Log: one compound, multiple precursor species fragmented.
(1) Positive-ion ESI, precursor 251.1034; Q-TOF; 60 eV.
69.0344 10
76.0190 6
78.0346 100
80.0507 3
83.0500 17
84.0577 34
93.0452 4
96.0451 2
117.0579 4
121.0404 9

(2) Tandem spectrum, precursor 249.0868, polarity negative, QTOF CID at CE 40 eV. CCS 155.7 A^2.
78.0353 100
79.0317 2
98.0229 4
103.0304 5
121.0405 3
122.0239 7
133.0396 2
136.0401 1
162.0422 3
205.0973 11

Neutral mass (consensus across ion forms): 250.0961 from 251.1034 as [M+H]+, 250.0941 from 249.0868 as [M-H]-
1. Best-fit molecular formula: C12H14N2O4
2. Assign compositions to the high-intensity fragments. from the [M+H]+ precursor, 121.0404 C6H5N2O+, 84.0577 C5H8O+, 83.0500 C5H7O+, 78.0346 C5H4N+, 69.0344 C4H5O+
3. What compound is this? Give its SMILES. C1(C)(NC(=O)c2ccnc(C(=O)O)c2)CCOC1
